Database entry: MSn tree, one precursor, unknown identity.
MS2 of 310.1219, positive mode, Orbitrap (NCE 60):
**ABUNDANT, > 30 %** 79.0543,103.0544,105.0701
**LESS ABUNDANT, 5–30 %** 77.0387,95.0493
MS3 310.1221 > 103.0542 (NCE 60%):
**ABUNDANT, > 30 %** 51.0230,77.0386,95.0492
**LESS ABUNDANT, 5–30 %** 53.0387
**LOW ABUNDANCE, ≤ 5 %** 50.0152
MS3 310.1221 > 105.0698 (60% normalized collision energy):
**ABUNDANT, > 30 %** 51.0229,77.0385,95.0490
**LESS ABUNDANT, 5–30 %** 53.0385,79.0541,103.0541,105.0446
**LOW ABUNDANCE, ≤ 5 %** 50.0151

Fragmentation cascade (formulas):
C14H20N3O3S+ -(C6H13N3O3S)-> C8H7+
C14H20N3O3S+ -(C6H11N3O3S)-> C8H9+
Adduct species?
[M+H]+
Which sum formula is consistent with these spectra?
C14H19N3O3S
Suggested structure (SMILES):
CCc1ccccc1S(=O)(=O)Nc1nnc(C(C)(C)C)o1
